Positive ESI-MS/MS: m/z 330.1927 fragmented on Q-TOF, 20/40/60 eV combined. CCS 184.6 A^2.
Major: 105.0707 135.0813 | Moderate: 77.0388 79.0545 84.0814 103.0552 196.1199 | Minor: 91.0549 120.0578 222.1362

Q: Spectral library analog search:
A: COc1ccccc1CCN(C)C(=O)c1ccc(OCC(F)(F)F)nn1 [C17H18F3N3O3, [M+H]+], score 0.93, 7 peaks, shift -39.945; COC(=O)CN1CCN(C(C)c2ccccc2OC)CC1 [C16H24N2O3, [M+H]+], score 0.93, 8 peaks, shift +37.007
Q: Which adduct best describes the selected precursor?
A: [M+H]+
Q: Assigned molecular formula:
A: C17H23N5O2
Q: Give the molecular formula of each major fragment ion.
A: 196.1199 C8H14N5O+, 135.0813 C9H11O+, 105.0707 C8H9+, 103.0552 C8H7+, 84.0814 C5H10N+, 79.0545 C6H7+, 77.0388 C6H5+
Q: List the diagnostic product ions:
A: 84.0814 = tetrahydropyridinium (piperidine type); 77.0388 = phenyl
Q: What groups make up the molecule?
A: amide, methoxy, secondary amine, benzene ring, piperidine
Q: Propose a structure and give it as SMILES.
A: COc1ccccc1C(C)NC(=O)c1cn(C2CCNCC2)nn1
Q: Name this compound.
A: N-[1-(2-methoxyphenyl)ethyl]-1-(piperidin-4-yl)-1H-1,2,3-triazole-4-carboxamide
